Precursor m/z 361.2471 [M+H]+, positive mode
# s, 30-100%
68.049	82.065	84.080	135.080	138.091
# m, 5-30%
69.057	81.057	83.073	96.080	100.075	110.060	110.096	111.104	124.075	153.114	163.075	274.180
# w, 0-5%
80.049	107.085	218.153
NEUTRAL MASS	360.2413
CANDIDATE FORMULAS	C16H32F4N2O2 (-0.5 ppm), C16H33ClN6O (-1.7 ppm), C19H31F3N2O (+2.7 ppm), C17H28N8O (+3.4 ppm), C21H32N2O3 (-4.1 ppm); 11 CHNOPSFCl formulas within 5 ppm
FORMULA	C21H32N2O3
DIAGNOSTIC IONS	84.080 = tetrahydropyridinium (piperidine type)
SMILES	Cc1cc(C)cc(OCC(=O)N2CCCCC2CCN2CCOCC2)c1
INSTRUMENT	Orbitrap ID-X
COLLISION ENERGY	NCE 60
